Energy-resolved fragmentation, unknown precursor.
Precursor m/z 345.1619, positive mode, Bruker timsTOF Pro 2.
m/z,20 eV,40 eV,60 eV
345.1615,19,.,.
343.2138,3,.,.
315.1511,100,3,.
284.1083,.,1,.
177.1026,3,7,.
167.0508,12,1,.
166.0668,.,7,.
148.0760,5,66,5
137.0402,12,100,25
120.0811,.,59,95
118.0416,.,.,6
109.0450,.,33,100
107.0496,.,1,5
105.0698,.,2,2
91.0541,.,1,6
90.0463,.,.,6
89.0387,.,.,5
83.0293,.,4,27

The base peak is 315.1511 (C18H20FN2O2+) when the collision energy is low and 109.0450 (C7H6F+) when it is high.
ADDUCT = [M+H]+
FRAGMENTS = 315.1511 C18H20FN2O2+, 167.0508 C9H8FO2+, 148.0760 C9H10NO+, 137.0402 C8H6FO+, 120.0811 C8H10N+, 109.0450 C7H6F+, 83.0293 C5H4F+
FORMULA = C19H21FN2O3
SMILES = CNC(=O)c1ccc(CN(C)Cc2cc(F)cc3c2OCOC3)cc1
